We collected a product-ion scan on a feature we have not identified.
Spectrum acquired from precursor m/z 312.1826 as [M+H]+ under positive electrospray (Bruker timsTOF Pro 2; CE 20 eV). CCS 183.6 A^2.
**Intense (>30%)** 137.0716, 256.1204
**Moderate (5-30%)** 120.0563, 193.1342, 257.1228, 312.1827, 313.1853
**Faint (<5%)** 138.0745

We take [M+H]+, so the intact neutral weighs 312.1826 - 1.0073 = 311.1753 Da.
My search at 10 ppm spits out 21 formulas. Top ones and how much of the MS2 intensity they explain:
C14H22FN5O2 -1.4 ppm, 88%
C17H21N5O +2.3 ppm, 88%
C15H26N3O2P -3.0 ppm, 88%
Coverage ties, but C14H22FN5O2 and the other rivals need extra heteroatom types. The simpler C17H21N5O is right (+2.3 ppm; RDBE 10).
Which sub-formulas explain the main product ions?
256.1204 C13H14N5O+, loss of butene (C4H8)
193.1342 C11H17N2O+, loss of C6H5N3
137.0716 C7H9N2O+, loss of C10H13N3
120.0563 C6H6N3+, loss of C11H16N2O
Suggested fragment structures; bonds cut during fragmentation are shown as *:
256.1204 *n1nc(C(=O)Nc2ccncc2C#N)cc1C(C)C
193.1342 *C(=O)c1cc(C(C)C)n(C(C)(C)C)n1
137.0716 *C(=O)c1cc(C(C)C)n(*)n1
120.0563 *Nc1ccncc1C#N
Everything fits CC(C)c1cc(C(=O)Nc2ccncc2C#N)nn1C(C)(C)C, a C17H21N5O molecule.
